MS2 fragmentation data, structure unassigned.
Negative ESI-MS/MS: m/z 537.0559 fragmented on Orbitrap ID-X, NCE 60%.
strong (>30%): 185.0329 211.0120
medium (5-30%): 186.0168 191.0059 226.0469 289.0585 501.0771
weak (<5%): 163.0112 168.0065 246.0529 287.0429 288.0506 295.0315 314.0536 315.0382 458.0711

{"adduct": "[M+Cl]-", "formula": "C24H12F6N4O2", "smiles": "c1ccc(C(=O)Nc2ccc(C#N)c(C(F)(F)F)c2)cc1C(=O)Nc1ccc(C#N)c(C(F)(F)F)c1", "name": "DJ-V-159"}
